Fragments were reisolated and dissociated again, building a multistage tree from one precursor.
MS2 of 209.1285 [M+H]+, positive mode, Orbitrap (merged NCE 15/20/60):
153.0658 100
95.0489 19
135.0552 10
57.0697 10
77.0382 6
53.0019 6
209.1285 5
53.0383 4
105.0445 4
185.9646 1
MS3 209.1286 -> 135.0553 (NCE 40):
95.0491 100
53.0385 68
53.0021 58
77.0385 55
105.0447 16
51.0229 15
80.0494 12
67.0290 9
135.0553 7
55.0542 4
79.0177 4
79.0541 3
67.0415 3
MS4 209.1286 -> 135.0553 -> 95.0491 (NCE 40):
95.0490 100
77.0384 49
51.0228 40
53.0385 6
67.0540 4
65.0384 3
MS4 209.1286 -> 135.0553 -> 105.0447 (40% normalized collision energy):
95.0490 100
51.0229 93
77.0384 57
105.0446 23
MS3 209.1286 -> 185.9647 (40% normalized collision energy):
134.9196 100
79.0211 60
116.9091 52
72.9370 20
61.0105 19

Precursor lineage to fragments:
C11H17N2O2+ -(C4H10O)-> C7H7N2O+ -(CN2)-> C6H7O+
C11H17N2O2+ -(C4H10O)-> C7H7N2O+ -(CH2O)-> C6H5N2+
- From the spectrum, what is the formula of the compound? C11H16N2O2
- Tentative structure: CC(C)(C)n1nc(C(=O)O)cc1C1CC1
